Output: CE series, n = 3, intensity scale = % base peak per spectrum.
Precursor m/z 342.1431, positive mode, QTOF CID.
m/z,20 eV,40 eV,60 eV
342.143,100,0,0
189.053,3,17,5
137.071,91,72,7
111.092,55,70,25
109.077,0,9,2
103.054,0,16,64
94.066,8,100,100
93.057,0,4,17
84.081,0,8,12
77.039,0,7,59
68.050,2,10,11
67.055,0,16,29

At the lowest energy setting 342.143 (C16H19F3N3O2+) is the base peak; at the highest, 94.066 (C6H8N+) is.
Precursor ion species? [M+H]+
Which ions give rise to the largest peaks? 189.053 C9H8F3O+, 137.071 C7H9N2O+, 111.092 C6H11N2+, 103.054 C8H7+, 94.066 C6H8N+, 93.057 C6H7N+, 84.081 C5H10N+, 77.039 C6H5+
From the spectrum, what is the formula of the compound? C16H18F3N3O2
Report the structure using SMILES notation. N#CC1CCN(C(=O)NCCc2ccc(OC(F)(F)F)cc2)CC1
Identity: 4-cyano-N-{2-[4-(trifluoromethoxy)phenyl]ethyl}piperidine-1-carboxamide
